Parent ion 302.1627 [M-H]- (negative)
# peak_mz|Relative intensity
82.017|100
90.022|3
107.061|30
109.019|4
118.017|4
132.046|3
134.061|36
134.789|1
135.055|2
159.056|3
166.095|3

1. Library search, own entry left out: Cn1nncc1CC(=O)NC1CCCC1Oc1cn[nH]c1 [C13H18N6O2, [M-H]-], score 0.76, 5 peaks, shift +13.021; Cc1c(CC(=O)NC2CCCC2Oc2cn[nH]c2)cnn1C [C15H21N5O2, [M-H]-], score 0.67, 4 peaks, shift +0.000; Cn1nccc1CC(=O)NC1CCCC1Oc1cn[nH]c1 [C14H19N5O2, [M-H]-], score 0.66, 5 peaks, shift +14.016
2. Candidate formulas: C15H21N5O2 (+1.5 ppm), C15H29NOS2 (+3.0 ppm), C12H25ClF3N3 (+3.5 ppm), C13H26N3O3P (-4.0 ppm); 14 CHNOPSFCl formulas within 10 ppm
3. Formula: C15H21N5O2
4. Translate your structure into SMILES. Cc1cc(CC(=O)NC2CCCC2Oc2cn[nH]c2)n(C)n1
5. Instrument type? Bruker timsTOF Pro 2
6. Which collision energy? 60 eV
7. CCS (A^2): 175.2
